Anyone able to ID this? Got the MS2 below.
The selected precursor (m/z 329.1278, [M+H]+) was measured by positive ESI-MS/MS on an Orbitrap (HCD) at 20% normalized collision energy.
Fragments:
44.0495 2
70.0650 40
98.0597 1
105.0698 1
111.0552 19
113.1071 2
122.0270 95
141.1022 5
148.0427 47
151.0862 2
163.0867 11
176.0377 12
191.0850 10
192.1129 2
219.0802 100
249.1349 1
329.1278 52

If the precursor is [M+H]+, then M = 329.1278 - 1.0073 = 328.1205 Da.
Mass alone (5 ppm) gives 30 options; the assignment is C13H20N4O4S, error 0.0 ppm, RDBE 6.
How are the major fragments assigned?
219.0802 C8H15N2O3S+, loss of C5H6N2O
191.0850 C7H15N2O2S+, loss of C6H6N2O2
176.0377 C6H10NO3S+, loss of C7H11N3O
163.0867 C9H11N2O+, loss of C4H10N2O3S
141.1022 C7H13N2O+, loss of C6H8N2O3S
122.0270 C3H8NO2S+, loss of C10H13N3O2
111.0552 C5H7N2O+, loss of C8H14N2O3S
70.0650 C4H8N+, loss of C9H13N3O4S; pyrrolinium (proline/pyrrolidine immonium)
Parts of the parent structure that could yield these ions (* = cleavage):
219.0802 *C1CCN(C(=O)CN(C)S(C)(=O)=O)C1
163.0867 *CCC(C*)Oc1ccc(C)nn1
141.1022 *C1CCN(C(=O)CN(*)C)C1
122.0270 *CN(C)S(C)(=O)=O
Record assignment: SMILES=Cc1ccc(OC2CCN(C(=O)CN(C)S(C)(=O)=O)C2)nn1; formula=C13H20N4O4S
